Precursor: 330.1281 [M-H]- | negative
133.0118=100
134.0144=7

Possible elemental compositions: C17H21N3O2S (-0.2 ppm), C8H23FN7O2PS (-0.6 ppm), C15H23FNO4P (+1.5 ppm); 54 CHNOPSFCl formulas within 10 ppm
Write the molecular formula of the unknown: C17H21N3O2S
Peak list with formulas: 133.0118 C8H5S-
RDB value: 9
Best-matching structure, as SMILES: CNC(=O)CN1CCC(NC(=O)c2csc3ccccc23)CC1
Name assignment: N-{1-[(methylcarbamoyl)methyl]piperidin-4-yl}-1-benzothiophene-3-carboxamide
MS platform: Bruker timsTOF Pro 2
CE: 40 eV
CCS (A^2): 187.0
